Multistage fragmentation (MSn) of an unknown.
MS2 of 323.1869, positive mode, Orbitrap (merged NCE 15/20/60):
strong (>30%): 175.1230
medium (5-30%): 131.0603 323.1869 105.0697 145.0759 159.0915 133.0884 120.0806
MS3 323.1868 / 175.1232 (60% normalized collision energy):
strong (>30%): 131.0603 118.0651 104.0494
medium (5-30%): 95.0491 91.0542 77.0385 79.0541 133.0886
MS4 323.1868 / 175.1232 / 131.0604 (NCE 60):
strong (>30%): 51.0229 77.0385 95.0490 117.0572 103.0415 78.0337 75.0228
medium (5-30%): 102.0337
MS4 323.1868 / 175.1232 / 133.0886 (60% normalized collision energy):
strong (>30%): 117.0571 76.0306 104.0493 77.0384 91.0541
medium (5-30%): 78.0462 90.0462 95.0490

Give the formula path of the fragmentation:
C19H23N4O+, minus C8H8N2O gives C11H15N2+, minus C3H8 gives C8H7N2+
C19H23N4O+, minus C8H8N2O gives C11H15N2+, minus C2H4N gives C9H11N+
{"adduct": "[M+H]+", "formula": "C19H22N4O", "smiles": "CCN(CC)c1ccc(C=Nn2c(C)cc(C)c(C#N)c2=O)cc1"}
